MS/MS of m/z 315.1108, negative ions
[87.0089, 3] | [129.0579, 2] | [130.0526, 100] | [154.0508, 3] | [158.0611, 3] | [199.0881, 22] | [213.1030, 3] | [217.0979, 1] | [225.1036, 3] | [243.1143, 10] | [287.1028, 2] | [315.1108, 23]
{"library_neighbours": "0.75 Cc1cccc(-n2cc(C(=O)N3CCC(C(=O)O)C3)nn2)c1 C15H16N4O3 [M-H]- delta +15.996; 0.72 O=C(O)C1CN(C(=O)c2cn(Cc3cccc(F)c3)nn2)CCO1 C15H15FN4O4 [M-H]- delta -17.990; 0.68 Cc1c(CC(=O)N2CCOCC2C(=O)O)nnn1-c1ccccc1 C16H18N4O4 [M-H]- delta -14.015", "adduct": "[M-H]-", "formula": "C15H16N4O4", "groups": "carboxylic acid; amide; benzene ring; morpholine", "smiles": "Cc1cccc(-n2cc(C(=O)N3CCOC(C(=O)O)C3)nn2)c1", "instrument": "Bruker timsTOF Pro 2", "collision_energy": "20/40/60 eV combined", "ccs": "174.9"}
